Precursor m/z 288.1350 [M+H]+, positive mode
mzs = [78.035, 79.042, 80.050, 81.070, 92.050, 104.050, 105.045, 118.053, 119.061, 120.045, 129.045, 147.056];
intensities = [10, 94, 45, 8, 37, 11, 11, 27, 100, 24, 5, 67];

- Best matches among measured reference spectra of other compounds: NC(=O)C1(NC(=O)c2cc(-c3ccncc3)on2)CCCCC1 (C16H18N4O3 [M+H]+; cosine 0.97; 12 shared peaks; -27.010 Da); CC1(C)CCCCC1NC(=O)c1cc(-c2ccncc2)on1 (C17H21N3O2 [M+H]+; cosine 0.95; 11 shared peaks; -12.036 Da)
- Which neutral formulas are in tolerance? C7H19ClFN7O2 (+1.5 ppm), C15H17N3O3 (+2.5 ppm), C12H24ClF2NS (-3.1 ppm), C10H23FNO5P (-7.2 ppm), C11H23ClFNO4 (-7.8 ppm); 27 CHNOPSFCl formulas within 10 ppm
- Candidate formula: C15H17N3O3
- Annotate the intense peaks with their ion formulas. 147.056 C8H7N2O+; 119.061 C7H7N2+; 79.042 C5H5N+
- Structure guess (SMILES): O=C(NC1CCCCC1O)c1cc(-c2ccncc2)on1
- Structure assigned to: N-[(1S,2S)-2-hydroxycyclohexyl]-5-(pyridin-4-yl)-1,2-oxazole-3-carboxamide
- Instrument: Bruker timsTOF Pro 2
- Collision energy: 60 eV
- Collision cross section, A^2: 181.8
